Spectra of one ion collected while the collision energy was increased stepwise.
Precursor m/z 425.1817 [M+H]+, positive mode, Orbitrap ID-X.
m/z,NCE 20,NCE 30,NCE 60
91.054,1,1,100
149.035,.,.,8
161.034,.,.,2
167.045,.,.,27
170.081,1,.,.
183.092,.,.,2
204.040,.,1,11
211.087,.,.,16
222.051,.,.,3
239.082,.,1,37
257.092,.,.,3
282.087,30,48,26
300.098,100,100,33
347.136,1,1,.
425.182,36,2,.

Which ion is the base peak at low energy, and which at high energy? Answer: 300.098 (C15H14N3O4+) and 91.054 (C7H7+), respectively.
{"formula": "C22H24N4O5", "smiles": "COC(=O)C1CCN(C(=O)c2cn(C)c3c(=O)n(Cc4ccccc4)c(=O)[nH]c23)CC1"}
